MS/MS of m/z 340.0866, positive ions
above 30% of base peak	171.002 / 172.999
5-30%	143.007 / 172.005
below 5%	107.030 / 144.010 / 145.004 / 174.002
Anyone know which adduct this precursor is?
[M+H]+
Write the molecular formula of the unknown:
C15H15ClFN3O3
Assign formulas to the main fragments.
171.002 C8H5ClFO+; 143.007 C7H5ClF+
What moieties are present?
amide, benzene ring, morpholine, aryl fluoride, aryl chloride
SMILES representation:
C1(c2nnc(C)o2)CN(C(=O)c2cc(C)c(F)cc2Cl)CCO1
MS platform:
Bruker timsTOF Pro 2
Energy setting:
40 eV
Collision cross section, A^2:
170.6
